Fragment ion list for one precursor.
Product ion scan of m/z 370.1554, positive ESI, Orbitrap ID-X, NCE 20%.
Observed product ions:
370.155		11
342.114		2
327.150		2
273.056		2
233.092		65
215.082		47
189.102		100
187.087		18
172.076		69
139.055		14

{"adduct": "[M+H]+", "neutral_mass": "369.1489", "precursor_ion": "C20H21FN3O3+", "fragments": "233.092 C12H13N2O3+; 189.102 C11H13N2O+; 172.076 C11H10NO+", "formula": "C20H20FN3O3", "rdbe": "12", "groups": "lactam, methoxy, urea, benzene ring, pyrrolidine, aryl fluoride", "smiles": "COc1cc(F)cc(CNC(=O)N2CCC3(C2)C(=O)Nc2ccccc23)c1"}
